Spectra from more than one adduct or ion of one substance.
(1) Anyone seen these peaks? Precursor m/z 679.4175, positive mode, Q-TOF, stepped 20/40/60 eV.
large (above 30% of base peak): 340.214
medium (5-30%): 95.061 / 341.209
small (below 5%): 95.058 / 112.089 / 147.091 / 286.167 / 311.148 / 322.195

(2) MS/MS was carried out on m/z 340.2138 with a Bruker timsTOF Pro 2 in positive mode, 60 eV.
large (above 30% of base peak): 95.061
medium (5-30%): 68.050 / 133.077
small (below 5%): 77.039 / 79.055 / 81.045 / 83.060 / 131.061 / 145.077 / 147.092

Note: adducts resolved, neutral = 339.2051 from 679.4175 as [2M+H]+; 339.2065 from 340.2138 as [M+H]+.
Q: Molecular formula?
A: C19H25N5O
Q: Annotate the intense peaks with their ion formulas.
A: from the [2M+H]+ precursor, 340.214 C19H26N5O+; 95.061 C5H7N2+
Q: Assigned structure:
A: Cn1cnc(CNC(=O)C2C3CCC2(c2ccnn2C2CCC2)C3)c1
